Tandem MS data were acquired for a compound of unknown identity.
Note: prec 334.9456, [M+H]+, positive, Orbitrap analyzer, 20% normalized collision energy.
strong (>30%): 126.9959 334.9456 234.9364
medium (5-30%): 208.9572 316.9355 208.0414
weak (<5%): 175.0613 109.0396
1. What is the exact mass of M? 333.9385
2. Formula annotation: C8H7IN4OS
3. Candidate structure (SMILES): Cn1ncc(I)c1C(=O)Nc1nccs1
4. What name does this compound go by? 4-iodo-1-methyl-N-(1,3-thiazol-2-yl)-1H-pyrazole-5-carboxamide
